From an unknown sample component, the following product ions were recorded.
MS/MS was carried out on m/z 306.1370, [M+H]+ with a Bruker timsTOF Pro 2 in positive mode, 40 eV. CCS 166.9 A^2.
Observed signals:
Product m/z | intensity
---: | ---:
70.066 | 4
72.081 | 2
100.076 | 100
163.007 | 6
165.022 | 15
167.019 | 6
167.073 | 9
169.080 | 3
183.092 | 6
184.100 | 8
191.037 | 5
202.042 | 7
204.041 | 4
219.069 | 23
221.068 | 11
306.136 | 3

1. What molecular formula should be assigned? C16H20ClN3O
2. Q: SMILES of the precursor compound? N#Cc1cc(Cl)ccc1N1CCC(CN2CCOCC2)C1
